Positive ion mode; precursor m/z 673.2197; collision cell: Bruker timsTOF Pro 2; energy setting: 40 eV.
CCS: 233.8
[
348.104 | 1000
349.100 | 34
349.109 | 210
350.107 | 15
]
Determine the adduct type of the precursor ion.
[2M+Na]+
What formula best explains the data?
C14H14F3N5O
Looking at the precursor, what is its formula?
C28H28F6N10NaO2+
Annotate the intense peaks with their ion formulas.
348.104 C14H14F3N5NaO+
